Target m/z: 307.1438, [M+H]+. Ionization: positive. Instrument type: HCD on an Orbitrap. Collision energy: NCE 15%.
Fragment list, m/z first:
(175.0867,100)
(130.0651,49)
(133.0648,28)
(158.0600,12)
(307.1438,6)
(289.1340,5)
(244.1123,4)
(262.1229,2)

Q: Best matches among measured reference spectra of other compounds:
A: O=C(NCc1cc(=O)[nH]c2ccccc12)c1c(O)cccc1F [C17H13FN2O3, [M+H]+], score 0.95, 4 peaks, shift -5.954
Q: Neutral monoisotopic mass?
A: 306.1368
Q: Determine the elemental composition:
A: C19H18N2O2
Q: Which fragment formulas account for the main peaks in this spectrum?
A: 175.0867 C10H11N2O+; 133.0648 C9H9O+; 130.0651 C9H8N+
Q: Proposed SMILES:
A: O=C(Cc1c[nH]c2ccccc12)NC1c2ccccc2CC1O
Q: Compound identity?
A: N-[(1R,2S)-2-hydroxy-2,3-dihydro-1H-inden-1-yl]-2-(1H-indol-3-yl)acetamide
